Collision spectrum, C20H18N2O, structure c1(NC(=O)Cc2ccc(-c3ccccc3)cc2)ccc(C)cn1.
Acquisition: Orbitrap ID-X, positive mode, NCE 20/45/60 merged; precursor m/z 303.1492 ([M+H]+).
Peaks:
92.0492 : 3% = C6H6N+
109.0757 : 85% = C6H9N2+
110.0597 : 13%
167.0855 : 66% = C13H11+
285.1389 : 9% = C20H17N2+
303.1491 : 100% = C20H19N2O+
